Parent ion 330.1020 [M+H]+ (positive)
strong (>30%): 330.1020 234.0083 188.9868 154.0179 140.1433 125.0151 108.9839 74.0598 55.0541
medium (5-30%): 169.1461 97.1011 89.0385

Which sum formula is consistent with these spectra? C16H21Cl2NO2
Which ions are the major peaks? 234.0083 C9H10Cl2NO2+, 188.9868 C8H7Cl2O+, 108.9839 C6H2Cl+, 74.0598 C3H8NO+, 55.0541 C4H7+
Structure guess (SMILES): CC(Oc1ccc(Cl)cc1Cl)C(=O)NC1CCCCC1C
MS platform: Orbitrap ID-X, MSn scans merged into one pseudo-MS2
Collision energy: stepped or merged NCE 20/30/40/60
